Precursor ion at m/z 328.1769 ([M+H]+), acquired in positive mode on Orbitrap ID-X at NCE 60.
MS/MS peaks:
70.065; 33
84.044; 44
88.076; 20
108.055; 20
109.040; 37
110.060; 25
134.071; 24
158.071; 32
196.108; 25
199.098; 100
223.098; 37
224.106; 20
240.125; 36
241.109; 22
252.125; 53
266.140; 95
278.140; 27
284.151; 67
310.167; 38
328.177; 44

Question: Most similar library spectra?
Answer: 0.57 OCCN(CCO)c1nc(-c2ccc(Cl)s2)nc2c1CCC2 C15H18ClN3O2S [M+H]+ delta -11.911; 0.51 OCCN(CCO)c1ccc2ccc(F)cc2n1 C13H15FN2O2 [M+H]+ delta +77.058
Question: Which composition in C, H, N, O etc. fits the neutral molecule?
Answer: C17H21N5O2
Question: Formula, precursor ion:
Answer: C17H22N5O2+
Question: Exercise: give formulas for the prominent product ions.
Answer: 310.167 C17H20N5O+, 284.151 C15H18N5O+, 266.140 C15H16N5+, 252.125 C14H14N5+, 84.044 C4H6NO+
Question: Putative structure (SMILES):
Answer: Cc1cccc(-c2nc3nc(C)cc(N(CCO)CCO)n3n2)c1
Question: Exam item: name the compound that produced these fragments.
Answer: 2-[(2-HYDROXYETHYL)[5-METHYL-2-(3-METHYLPHENYL)-[1,2,4]TRIAZOLO[1,5-A]PYRIMIDIN-7-YL]AMINO]ETHAN-1-OL
